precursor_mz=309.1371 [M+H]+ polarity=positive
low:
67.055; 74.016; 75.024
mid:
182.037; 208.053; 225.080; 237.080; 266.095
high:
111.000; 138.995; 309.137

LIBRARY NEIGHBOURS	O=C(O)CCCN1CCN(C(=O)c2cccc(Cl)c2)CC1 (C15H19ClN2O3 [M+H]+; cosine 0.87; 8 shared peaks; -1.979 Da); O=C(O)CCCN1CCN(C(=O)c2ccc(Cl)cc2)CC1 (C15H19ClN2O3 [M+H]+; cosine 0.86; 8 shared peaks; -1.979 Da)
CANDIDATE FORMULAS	C11H18F2N4O4 (+0.7 ppm), C12H22FN2O4P (-1.0 ppm), C16H21ClN2O2 (+2.2 ppm), C14H20N4O2S (-2.8 ppm), C9H15F3N8O (-7.4 ppm); 35 CHNOPSFCl formulas within 10 ppm
FORMULA	C16H21ClN2O2
PRECURSOR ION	C16H22ClN2O2+
GROUPS	amide; tertiary amine; benzene ring; piperazine; aryl chloride
SMILES	c1cc(Cl)cc(C(=O)N2CCN(C3CCOCC3)CC2)c1
INSTRUMENT	Bruker timsTOF Pro 2
COLLISION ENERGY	stepped 20/40/60 eV
CCS	177.9
